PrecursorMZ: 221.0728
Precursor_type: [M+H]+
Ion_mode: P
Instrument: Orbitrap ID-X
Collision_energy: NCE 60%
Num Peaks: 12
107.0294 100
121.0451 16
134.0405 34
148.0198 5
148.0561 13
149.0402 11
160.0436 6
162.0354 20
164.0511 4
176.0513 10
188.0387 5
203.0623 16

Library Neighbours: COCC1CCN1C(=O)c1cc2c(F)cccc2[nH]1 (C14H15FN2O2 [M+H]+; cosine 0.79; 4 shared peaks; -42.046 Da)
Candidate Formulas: C12H13O2P (+0.9 ppm), C8H10F2N2O3 (-1.9 ppm), C11H9FN2O2 (+3.3 ppm), C9H14FO3P (-4.3 ppm); 6 CHNOPSFCl formulas within 5 ppm
Formula: C11H9FN2O2
Fragments: 203.0623 C11H8FN2O+, 188.0387 C10H5FN2O+, 160.0436 C9H5FN2+, 107.0294 C7H4F+
Smiles: Cn1cncc1-c1cc(F)ccc1C(=O)O
